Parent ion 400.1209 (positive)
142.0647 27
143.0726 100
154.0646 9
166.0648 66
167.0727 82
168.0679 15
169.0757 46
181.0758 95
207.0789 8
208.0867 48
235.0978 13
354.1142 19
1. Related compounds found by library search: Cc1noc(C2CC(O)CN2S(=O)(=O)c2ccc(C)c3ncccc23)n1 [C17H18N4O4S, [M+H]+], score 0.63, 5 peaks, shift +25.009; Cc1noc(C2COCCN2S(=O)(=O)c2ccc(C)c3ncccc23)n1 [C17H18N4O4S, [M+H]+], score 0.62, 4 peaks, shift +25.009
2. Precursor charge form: [M+H]+
3. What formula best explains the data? C22H14FN5O2
4. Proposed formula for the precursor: C22H15FN5O2+
5. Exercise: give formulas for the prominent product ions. 354.1142 C21H13FN5+; 142.0647 C10H8N+
6. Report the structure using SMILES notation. O=C(O)c1ccc(-c2cnc3ncc(Cc4ccc5ncccc5c4)n3n2)cc1F
7. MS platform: Orbitrap ID-X
8. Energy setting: 60% (normalized)
